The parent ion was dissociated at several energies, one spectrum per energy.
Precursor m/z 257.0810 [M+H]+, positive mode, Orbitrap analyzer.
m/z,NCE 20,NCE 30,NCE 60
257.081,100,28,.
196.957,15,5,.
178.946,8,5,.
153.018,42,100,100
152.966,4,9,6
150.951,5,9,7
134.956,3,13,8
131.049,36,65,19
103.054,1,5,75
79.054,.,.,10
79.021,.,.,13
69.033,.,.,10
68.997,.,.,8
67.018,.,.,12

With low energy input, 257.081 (C15H13O4+) is the prominent product ion; with high energy input, 153.018 (C7H5O4+) is.
{"fragments": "153.018 C7H5O4+; 131.049 C9H7O+; 103.054 C8H7+; 79.054 C6H7+", "formula": "C15H12O4", "class": "Phenylpropanoids and polyketides / Linear 1,3-diarylpropanoids", "np_class": "Shikimates and Phenylpropanoids > Flavonoids", "smiles": "O=C(C=Cc1ccccc1)c1c(O)cc(O)cc1O", "name": "Pinocembrin chalcone"}
